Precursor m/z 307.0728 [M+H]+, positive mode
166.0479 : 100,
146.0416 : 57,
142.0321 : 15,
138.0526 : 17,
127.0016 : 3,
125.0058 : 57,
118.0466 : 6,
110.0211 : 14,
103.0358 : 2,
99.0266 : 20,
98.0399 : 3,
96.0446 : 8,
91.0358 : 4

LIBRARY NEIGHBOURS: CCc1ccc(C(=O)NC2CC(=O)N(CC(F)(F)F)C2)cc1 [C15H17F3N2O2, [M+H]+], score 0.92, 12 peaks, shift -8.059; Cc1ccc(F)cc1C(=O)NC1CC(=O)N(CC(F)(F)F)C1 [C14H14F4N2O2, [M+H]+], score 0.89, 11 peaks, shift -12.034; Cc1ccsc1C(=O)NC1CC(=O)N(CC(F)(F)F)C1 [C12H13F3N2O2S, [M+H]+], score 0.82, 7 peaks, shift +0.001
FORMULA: C12H13F3N2O2S
SMILES: Cc1ccc(C(=O)NC2CC(=O)N(CC(F)(F)F)C2)s1
INSTRUMENT: Bruker timsTOF Pro 2
COLLISION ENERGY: 40 eV
CCS: 165.6
